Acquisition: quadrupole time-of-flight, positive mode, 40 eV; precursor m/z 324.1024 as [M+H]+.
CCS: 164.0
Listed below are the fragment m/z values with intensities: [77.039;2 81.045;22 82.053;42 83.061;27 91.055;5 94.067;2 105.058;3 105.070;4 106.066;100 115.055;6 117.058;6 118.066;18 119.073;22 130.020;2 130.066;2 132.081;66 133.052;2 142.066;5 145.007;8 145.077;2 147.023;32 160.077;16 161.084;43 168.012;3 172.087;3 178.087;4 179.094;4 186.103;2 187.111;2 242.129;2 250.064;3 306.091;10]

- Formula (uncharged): C14H17N3O4S
- Can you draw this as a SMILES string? Cn1cnc(S(=O)(=O)Nc2ccc(CCCC(=O)O)cc2)c1
